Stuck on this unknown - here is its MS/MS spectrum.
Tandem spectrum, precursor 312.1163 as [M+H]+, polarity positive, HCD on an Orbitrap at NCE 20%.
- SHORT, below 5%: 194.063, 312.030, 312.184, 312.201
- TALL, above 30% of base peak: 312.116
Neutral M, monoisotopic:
311.1092
Any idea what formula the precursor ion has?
C17H18N3OS+
Candidate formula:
C17H17N3OS
How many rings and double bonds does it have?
11
Suggested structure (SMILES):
CCOc1ccc(-c2csc(Nc3cc(C)ccn3)n2)cc1
